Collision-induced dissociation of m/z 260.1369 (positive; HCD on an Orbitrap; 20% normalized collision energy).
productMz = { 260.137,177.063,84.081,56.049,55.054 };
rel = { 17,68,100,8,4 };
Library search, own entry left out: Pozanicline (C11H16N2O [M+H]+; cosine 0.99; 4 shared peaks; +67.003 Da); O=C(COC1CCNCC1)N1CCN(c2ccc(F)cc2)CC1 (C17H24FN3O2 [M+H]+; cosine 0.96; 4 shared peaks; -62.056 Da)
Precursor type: [M+H]+
Formulas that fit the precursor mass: C12H16F3N3 (0.0 ppm), C10H13N9 (+0.9 ppm), C7H14FN9O (-3.5 ppm), C9H17F4N3O (-4.4 ppm)
Elemental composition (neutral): C12H16F3N3
Major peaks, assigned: 177.063 C7H8F3N2+; 84.081 C5H10N+; 56.049 C3H6N+; 55.054 C4H7+
The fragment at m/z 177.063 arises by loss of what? C5H9N
Assigned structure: CN(c1ccnc(C(F)(F)F)c1)C1CCNCC1
